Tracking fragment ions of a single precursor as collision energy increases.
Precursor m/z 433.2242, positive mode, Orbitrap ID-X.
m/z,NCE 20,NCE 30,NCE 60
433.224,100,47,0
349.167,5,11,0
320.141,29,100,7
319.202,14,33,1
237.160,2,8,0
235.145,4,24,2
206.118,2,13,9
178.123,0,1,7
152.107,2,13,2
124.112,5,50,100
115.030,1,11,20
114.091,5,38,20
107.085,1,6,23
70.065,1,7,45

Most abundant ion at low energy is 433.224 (C22H30FN4O4+); at high energy it is 124.112 (C8H14N+).
Fragmented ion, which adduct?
[M+H]+
Chemical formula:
C22H29FN4O4
SMILES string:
O=C(C1CC(=O)N(C2CCOCC2)C1)N1CC2CCCC2(COc2ncc(F)cn2)C1
